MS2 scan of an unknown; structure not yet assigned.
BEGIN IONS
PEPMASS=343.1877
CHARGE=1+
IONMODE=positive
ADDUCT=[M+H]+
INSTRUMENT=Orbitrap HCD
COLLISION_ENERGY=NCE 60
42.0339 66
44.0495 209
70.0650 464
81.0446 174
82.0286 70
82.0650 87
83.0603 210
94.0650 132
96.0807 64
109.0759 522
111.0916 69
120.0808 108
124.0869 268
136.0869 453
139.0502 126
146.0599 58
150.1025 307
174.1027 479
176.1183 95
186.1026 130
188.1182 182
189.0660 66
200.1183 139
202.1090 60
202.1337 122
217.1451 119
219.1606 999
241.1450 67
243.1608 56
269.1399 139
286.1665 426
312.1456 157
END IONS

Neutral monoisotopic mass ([M+H]+): 343.1877 - 1.0073 = 342.1804 Da
For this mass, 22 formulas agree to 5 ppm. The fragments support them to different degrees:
C17H22N6O2 0.0 ppm, 100%
C12H23ClN10 +2.5 ppm, 86%
C14H23FN6O3 -3.3 ppm, 81%
Fragment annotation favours C17H22N6O2, with a 0.0 ppm error and RDBE of 10.
Main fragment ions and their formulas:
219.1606 C12H19N4+, loss of C5H4N2O2
174.1027 C10H12N3+, loss of C7H11N3O2
150.1025 C8H12N3+, loss of C9H11N3O2
136.0869 C7H10N3+, loss of C10H13N3O2
124.0869 C6H10N3+, loss of C11H13N3O2
109.0759 C6H9N2+, loss of C11H14N4O2
83.0603 C4H7N2+, loss of C13H16N4O2
70.0650 C4H8N+, loss of C13H15N5O2; pyrrolinium (proline/pyrrolidine immonium)
44.0495 C2H6N+, loss of C15H17N5O2
Cleavage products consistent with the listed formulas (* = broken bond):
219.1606 *N1CC2CN(c3ncnc(C)c3C)CC2C1
174.1027 *C1CN(c2ncnc(C)c2C)CC1*
150.1025 *CN(C*)c1ncnc(C)c1C
124.0869 *N(*)c1ncnc(C)c1C
Spectrum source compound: Cc1ncnc(N2CC3CN(c4cc(=O)n(C)c(=O)[nH]4)CC3C2)c1C, C17H22N6O2.
